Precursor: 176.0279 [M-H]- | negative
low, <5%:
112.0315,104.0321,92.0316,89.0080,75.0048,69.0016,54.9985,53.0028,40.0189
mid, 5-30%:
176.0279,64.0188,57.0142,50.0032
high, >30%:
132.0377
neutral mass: 177.0350
candidate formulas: C5H5F2N3O2 (+1.1 ppm), C7H9ClFNO (-2.8 ppm), C10H8ClN (+3.7 ppm); 4 CHNOPSFCl formulas within 5 ppm
formula: C5H5F2N3O2
neutral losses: CO2 (carbon dioxide) to 132.0377
smiles: Cn1nnc(C(=O)O)c1C(F)F
instrument: Orbitrap ID-X
collision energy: NCE 15/20/60 merged
